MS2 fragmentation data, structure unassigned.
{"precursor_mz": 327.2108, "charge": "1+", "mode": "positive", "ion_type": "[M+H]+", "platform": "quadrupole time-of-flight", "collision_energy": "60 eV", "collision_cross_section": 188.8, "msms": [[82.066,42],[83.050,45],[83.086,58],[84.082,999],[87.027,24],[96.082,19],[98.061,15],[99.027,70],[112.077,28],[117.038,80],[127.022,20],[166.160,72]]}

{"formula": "C17H30N2O2S", "smiles": "O=C(NC1CCCN(C2CCCCC2)C1)C1(O)CCSCC1"}
